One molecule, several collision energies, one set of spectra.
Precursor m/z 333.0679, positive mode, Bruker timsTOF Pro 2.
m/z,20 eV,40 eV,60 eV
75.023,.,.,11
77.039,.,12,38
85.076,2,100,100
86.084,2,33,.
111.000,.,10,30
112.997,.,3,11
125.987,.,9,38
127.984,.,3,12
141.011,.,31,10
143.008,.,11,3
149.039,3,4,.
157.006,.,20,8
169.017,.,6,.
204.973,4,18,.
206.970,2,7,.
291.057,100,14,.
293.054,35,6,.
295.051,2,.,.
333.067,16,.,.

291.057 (C11H16ClN2O3S+) is most intense at low collision energy but is overtaken by 85.076 (C4H9N2+) at high collision energy.
1. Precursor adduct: [M+H]+
2. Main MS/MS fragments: 291.057 C11H16ClN2O3S+, 204.973 C7H6ClO3S+, 141.011 C5H5N2OS+, 111.000 C6H4Cl+, 86.084 C4H10N2+, 85.076 C4H9N2+, 77.039 C6H5+, 75.023 C6H3+
3. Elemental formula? C13H17ClN2O4S
4. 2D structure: COc1cc(S(=O)(=O)N2CCN(C(C)=O)CC2)ccc1Cl
5. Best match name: 1-[4-(4-chloro-3-methoxybenzenesulfonyl)piperazin-1-yl]ethan-1-one
